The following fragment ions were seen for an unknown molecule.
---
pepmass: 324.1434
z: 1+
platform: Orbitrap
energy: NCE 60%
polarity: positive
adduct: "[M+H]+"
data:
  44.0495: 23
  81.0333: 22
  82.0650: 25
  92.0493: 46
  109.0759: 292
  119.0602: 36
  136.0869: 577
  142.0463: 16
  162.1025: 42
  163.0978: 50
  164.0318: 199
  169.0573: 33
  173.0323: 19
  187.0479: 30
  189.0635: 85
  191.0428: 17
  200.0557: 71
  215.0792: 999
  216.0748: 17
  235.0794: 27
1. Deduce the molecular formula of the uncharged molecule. C15H16F3N5
2. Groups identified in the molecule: aniline nitrogen, pyridine, piperazine, pyrimidine, trifluoromethyl
3. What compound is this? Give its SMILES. Cc1cncnc1N1CCN(c2ccc(C(F)(F)F)cn2)CC1
